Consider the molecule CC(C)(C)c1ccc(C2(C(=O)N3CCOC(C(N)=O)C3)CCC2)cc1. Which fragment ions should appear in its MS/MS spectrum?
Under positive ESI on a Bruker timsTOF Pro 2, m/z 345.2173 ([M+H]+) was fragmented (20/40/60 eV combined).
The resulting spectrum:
345.2175 19
187.1490 100
159.1177 87
144.0940 21
131.0842 7
129.0704 9
